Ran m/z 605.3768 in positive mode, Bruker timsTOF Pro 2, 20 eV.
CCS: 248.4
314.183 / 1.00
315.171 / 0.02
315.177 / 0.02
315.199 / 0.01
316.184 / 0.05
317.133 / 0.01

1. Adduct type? [2M+Na]+
2. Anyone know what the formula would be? C16H25N3O2
3. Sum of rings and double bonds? 6
